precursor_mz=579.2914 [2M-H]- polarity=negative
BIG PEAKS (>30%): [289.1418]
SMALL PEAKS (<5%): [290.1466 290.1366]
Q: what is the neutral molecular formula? C13H18N6O2
Major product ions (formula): 289.1418 C13H17N6O2-
MS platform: Bruker timsTOF Pro 2
Energy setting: 20 eV
Collision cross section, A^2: 241.3
